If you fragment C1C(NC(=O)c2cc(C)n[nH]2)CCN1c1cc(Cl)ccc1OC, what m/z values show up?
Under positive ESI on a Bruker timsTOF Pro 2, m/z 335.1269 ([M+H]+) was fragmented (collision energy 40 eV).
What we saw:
109.040, int 776 C5H5N2O+
150.067, int 147 C7H8N3O+
154.006, int 213 C7H5ClNO+
155.014, int 266
160.078, int 152
167.014, int 466
168.022, int 129 C8H7ClNO+
170.037, int 350 C8H9ClNO+
175.100, int 98
194.037, int 368 C10H9ClNO+
195.045, int 715
210.069, int 1000 C11H13ClNO+
